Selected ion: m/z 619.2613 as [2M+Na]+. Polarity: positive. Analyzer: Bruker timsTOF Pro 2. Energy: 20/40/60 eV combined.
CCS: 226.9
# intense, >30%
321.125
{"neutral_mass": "298.1351", "formula": "C14H22N2O3S", "precursor_ion": "C28H44N4NaO6S2+"}
